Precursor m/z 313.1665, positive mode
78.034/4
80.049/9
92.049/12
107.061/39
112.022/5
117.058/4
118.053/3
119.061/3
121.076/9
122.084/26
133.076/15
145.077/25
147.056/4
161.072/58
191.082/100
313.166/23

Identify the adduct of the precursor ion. [M+H]+
Top-ranked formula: C17H20N4O2
Major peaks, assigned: 191.082 C10H11N2O2+, 161.072 C9H9N2O+, 145.077 C9H9N2+, 122.084 C7H10N2+, 107.061 C6H7N2+
What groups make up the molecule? amide; pyridine; morpholine
Which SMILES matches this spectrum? CN(Cc1ccncc1)C(=O)c1cccnc1N1CCOCC1
Record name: N-methyl-2-(morpholin-4-yl)-N-[(pyridin-4-yl)methyl]pyridine-3-carboxamide
Which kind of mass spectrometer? Bruker timsTOF Pro 2
Collision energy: stepped 20/40/60 eV
Collision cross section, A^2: 174.5
